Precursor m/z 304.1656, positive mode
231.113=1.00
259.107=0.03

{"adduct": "[M+H]+", "neutral_mass": "303.1583", "formula": "C16H21N3O3", "fragments": "231.113 C13H15N2O2+", "smiles": "Cc1cccc(C(=O)N2C(C(=O)N(C)C)CC3OCCC32)n1", "instrument": "Orbitrap ID-X", "collision_energy": "NCE 20"}
